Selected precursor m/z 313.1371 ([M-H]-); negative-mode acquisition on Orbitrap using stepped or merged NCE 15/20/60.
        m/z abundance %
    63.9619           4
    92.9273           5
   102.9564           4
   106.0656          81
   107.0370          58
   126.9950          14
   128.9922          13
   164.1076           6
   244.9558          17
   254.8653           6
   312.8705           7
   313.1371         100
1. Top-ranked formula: C18H22N2OS
2. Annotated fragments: 164.1076 C10H14NO-; 107.0370 C6H5NO-; 106.0656 C7H8N-
3. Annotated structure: CCCCOc1ccc(NC(=S)Nc2ccc(C)cc2)cc1
